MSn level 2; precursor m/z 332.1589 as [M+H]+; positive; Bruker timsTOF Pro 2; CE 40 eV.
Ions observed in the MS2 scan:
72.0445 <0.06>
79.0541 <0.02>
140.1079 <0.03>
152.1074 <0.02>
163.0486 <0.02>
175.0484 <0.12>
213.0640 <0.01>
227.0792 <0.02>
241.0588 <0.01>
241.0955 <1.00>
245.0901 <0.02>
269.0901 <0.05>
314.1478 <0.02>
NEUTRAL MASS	331.1508
PRECURSOR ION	C15H21F3N3O2+
FRAGMENTS	241.0955 C12H12F3N2+, 175.0484 C7H6F3N2+, 72.0445 C3H6NO+
FORMULA	C15H20F3N3O2
RDBE	6
GROUPS	amide, alcohol, aniline nitrogen, pyridine, piperidine, trifluoromethyl
SMILES	CN(C)C(=O)CC1(O)CCCN(c2ccc(C(F)(F)F)cn2)C1
